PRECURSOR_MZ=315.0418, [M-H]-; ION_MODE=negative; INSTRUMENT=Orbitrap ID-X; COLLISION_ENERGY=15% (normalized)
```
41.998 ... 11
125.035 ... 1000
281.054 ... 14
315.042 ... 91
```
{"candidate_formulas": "C13H11F3N2O2S (-0.8 ppm), C9H17ClN2O6S (-1.6 ppm), C11H5F5N6 (-1.6 ppm), C17H13ClO4 (-3.7 ppm), C10H18ClO7P (+3.8 ppm); 41 CHNOPSFCl formulas within 5 ppm", "formula": "C13H11F3N2O2S", "fragments": "125.035 C5H5N2O2-", "rdbe": "8", "smiles": "O=c1cc(CSCc2cccc(C(F)(F)F)c2)[nH]c(=O)[nH]1", "name": "6-({[3-(trifluoromethyl)benzyl]sulfanyl}methyl)-2,4(1H,3H)-pyrimidinedione"}
